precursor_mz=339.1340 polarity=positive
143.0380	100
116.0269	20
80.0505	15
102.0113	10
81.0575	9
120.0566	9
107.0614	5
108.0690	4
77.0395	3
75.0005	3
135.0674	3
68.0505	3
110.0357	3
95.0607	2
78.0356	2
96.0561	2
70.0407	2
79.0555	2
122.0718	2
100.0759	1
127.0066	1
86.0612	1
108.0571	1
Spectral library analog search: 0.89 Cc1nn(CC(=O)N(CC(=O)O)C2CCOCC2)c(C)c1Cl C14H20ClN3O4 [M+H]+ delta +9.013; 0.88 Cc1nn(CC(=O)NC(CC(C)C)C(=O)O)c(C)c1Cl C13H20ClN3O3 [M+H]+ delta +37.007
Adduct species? [M+H]+
Best-fit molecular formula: C14H19ClN6O2
Output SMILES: COC1CC(c2ncn[nH]2)N(C(=O)Cn2nc(C)c(Cl)c2C)C1
Instrument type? Bruker timsTOF Pro 2
Which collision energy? 60 eV
Collision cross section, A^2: 177.3
